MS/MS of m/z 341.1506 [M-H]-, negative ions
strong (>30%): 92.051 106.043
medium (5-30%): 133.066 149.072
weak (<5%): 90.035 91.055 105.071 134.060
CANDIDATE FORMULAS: C19H22N2O4 (-0.2 ppm), C10H21F3N8S (+4.9 ppm), C19H23ClN4 (-9.5 ppm); 57 CHNOPSFCl formulas within 10 ppm
FORMULA: C19H22N2O4
FRAGMENTS: 149.072 C8H9N2O-; 133.066 C9H9O-; 106.043 C7H6O-; 92.051 C6H6N-
SMILES: COc1ccccc1CC(C)N(C)C(=O)c1ccc(C(=O)O)c(C)n1
INSTRUMENT: Bruker timsTOF Pro 2
COLLISION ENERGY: 60 eV
CCS: 179.9
